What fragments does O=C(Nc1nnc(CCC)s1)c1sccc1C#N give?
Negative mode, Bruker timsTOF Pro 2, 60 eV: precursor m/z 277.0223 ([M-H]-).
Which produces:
# s (over 30%)
107.992 [C5H2NS-] 81.976 [C3NS-]
